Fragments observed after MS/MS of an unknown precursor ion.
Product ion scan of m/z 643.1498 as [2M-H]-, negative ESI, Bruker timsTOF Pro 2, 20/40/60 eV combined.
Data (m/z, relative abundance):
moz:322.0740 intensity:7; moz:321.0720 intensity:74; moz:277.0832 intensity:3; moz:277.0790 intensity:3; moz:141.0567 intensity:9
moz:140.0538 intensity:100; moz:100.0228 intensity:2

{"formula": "C15H15FN2O3S", "smiles": "CC(C)c1nc(CC(=O)Nc2ccc(F)c(C(=O)O)c2)cs1"}
